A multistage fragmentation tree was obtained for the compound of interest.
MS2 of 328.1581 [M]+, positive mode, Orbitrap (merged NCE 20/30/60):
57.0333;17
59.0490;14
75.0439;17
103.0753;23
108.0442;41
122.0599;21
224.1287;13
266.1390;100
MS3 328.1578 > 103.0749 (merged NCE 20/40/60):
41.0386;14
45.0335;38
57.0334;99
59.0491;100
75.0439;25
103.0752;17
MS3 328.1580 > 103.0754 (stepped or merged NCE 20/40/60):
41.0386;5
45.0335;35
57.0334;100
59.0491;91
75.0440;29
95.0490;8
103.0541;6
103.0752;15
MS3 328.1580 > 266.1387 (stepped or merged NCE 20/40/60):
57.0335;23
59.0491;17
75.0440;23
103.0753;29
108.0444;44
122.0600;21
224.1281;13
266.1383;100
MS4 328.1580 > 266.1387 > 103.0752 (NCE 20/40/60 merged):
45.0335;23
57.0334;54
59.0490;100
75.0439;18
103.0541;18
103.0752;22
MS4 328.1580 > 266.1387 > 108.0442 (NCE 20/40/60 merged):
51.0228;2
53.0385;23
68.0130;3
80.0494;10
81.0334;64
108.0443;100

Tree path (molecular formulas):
C16H26NO4S+ -(C11H15NO2S)-> C5H11O2+
C16H26NO4S+ -(C11H15NO2S)-> C5H11O2+
C16H26NO4S+ -(C2H6S)-> C14H20NO4+ -(C9H9NO2)-> C5H11O2+
C16H26NO4S+ -(C2H6S)-> C14H20NO4+ -(C8H14O3)-> C6H6NO+
FORMULA: C16H26NO4S+
NAME: Suplatast
SMILES: CCOCC(O)COc1ccc(NC(=O)CC[S+](C)C)cc1
